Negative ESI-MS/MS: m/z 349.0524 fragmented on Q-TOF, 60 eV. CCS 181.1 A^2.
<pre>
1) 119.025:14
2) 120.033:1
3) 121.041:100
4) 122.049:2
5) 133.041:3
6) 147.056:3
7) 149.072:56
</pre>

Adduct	[M-H]-
Candidate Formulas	C13H16F6S2 (-0.2 ppm), C14H17Cl2FN2O3 (-1.0 ppm), C17H16Cl2N2O2 (+2.3 ppm); 136 CHNOPSFCl formulas within 10 ppm
Formula	C17H16Cl2N2O2
Smiles	O=C(CCc1ccc(Cl)cc1Cl)N1CCCc2cc[nH]c(=O)c21
